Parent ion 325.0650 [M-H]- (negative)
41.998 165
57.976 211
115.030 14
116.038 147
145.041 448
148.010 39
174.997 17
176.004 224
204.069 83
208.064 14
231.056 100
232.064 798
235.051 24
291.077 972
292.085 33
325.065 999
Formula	C17H14N2O3S
Precursor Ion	C17H13N2O3S-
Diagnostic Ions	41.998 = cyanate
Rdbe	12
Smiles	COC(=O)c1ccc(CSc2nc(=O)c3ccccc3[nH]2)cc1
Instrument	Orbitrap ID-X, MSn scans merged into one pseudo-MS2
Collision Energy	NCE 20/40/45/60 merged
